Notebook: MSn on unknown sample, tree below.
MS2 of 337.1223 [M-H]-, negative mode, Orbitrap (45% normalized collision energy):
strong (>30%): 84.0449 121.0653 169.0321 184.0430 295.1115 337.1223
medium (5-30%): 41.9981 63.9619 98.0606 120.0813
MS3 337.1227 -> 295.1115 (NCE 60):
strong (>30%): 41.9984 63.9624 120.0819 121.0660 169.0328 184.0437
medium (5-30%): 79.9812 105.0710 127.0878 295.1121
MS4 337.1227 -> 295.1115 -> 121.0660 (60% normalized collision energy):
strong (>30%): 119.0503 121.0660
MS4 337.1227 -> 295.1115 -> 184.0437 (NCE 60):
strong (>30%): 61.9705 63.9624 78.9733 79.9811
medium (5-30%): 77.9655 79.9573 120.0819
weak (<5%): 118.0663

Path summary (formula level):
C16H21N2O4S- -(C2H2O)-> C14H19N2O3S- -(C6H9NO)-> C8H10NO2S-
1. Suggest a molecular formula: C16H22N2O4S
2. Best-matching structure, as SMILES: CC(=O)N1CCCC(C(=O)NS(=O)(=O)c2ccc(C)c(C)c2)C1
